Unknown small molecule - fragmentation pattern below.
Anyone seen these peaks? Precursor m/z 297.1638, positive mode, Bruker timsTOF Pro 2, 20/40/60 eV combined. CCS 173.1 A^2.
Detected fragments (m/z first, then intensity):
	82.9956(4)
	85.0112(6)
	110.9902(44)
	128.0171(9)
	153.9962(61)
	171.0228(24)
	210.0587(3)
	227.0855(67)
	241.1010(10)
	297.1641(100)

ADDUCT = [M+H]+
FORMULA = C15H24N2O2S
SMILES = CC(C)CN(CC(C)(C)C)C(=O)c1ccc(C(N)=O)s1
